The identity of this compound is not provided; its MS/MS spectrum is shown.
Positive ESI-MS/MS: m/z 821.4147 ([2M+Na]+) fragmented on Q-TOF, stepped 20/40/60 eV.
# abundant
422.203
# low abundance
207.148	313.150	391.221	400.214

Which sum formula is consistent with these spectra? C20H28F3N3O2
Q: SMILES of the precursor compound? CC(NC(=O)N1CCC(C)(N2CCOCC2)CC1)c1ccccc1C(F)(F)F
